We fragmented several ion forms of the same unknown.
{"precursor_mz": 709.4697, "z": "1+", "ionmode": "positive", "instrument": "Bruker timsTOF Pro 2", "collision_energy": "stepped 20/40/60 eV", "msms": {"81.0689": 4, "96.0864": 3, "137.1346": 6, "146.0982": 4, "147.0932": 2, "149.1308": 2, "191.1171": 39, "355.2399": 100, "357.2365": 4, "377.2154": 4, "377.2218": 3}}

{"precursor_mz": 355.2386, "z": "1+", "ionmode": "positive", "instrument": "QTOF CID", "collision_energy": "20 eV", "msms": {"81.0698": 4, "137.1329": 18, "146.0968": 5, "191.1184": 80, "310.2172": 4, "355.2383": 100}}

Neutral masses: 354.2312 from 709.4697 as [2M+H]+; 354.2313 from 355.2386 as [M+H]+.
- Formula: C22H30N2O2
- Which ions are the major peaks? from the [M+H]+ precursor, 310.2172 C21H28NO+; 191.1184 C11H15N2O+; 146.0968 C10H12N+; 137.1329 C10H17+; 81.0698 C6H9+
- Top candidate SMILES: NC(=O)C1(c2ccccc2)CCN(C(=O)C2CCCC3CCCCC32)C1
- Assigned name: 1-(decahydronaphthalene-1-carbonyl)-3-phenylpyrrolidine-3-carboxamide
